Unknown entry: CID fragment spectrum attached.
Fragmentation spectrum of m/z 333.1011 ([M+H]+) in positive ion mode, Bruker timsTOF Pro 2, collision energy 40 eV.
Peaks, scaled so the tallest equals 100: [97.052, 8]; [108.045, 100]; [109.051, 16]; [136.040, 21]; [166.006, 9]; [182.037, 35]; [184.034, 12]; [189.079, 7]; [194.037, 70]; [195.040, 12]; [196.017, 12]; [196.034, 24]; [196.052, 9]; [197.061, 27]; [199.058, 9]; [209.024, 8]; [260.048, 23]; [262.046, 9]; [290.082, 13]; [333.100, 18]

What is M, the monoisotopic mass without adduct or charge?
332.0928
Anyone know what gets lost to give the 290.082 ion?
C2H3O
Which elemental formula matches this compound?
C17H17ClN2O3
What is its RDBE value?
10
Structure, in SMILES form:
COc1ccc(Cl)c2c1N(C(=O)c1cccc(=O)n1C)CCC2
